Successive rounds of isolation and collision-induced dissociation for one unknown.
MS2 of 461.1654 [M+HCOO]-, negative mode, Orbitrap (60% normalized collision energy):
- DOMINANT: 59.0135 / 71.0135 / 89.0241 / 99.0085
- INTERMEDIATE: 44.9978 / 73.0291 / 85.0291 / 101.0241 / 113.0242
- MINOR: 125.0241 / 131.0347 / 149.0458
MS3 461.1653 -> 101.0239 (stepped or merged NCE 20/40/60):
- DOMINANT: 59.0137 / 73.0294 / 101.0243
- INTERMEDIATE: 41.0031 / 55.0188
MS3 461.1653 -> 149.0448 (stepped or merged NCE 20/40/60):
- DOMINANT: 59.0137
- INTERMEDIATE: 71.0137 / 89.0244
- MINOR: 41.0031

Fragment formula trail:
C20H29O12- -(C16H24O9)-> C4H5O3-
C20H29O12- -(C15H20O7)-> C5H9O5-
Q: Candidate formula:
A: C19H28O10
Q: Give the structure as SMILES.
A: OCC1(O)COC(OCC2OC(OCCc3ccccc3)C(O)C(O)C2O)C1O
Q: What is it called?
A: Icariside D1
